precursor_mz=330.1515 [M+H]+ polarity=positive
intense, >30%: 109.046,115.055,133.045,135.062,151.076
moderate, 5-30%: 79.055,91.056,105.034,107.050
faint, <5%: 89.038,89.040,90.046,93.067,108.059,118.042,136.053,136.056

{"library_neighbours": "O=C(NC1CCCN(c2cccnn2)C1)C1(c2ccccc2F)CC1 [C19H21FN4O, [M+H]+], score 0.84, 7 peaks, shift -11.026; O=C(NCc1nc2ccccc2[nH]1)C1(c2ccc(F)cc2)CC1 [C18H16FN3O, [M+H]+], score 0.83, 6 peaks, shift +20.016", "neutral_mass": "329.1427", "formula": "C19H20FNO3", "precursor_ion": "C19H21FNO3+", "diagnostic_ions": "109.046 = fluorobenzyl", "rdbe": "10", "groups": "amide; methoxy; benzene ring; aryl fluoride", "name": "2-(3,4-dimethoxyphenyl)-N-(5-fluoro-2,3-dihydro-1H-inden-1-yl)acetamide", "smiles": "COc1ccc(CC(=O)NC2CCc3cc(F)ccc32)cc1OC", "instrument": "Bruker timsTOF Pro 2", "collision_energy": "60 eV", "ccs": "266.3"}
